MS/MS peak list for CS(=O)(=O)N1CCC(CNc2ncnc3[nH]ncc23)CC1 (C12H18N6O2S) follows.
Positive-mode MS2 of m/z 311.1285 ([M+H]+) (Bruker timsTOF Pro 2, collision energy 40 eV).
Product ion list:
96.0816 | 191 (C6H10N+)
97.0887 | 165 (C6H11N+)
98.0969 | 493 (C6H12N+)
108.0121 | 153 (C2H6NO2S+)
122.0271 | 214 (C3H8NO2S+)
136.0622 | 707 (C5H6N5+)
148.0622 | 118 (C6H6N5+)
149.0697 | 150
176.0744 | 1000 (C7H14NO2S+)
189.1015 | 74
311.1286 | 365 (C12H19N6O2S+)
CCS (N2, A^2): 167.0
